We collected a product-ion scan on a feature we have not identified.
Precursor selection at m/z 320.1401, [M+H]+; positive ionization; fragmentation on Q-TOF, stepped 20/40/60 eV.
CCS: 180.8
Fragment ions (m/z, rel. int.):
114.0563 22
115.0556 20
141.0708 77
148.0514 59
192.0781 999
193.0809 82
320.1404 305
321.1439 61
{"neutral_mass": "319.1321", "precursor_ion": "C19H18N3O2+", "fragments": "192.0781 C9H10N3O2+; 148.0514 C7H6N3O+; 141.0708 C11H9+", "formula": "C19H17N3O2", "rdbe": "13", "groups": "aniline nitrogen, nitrile, benzene ring, morpholine", "smiles": "C1COCCN1c1oc(Cc2cccc3ccccc23)nc1C#N"}
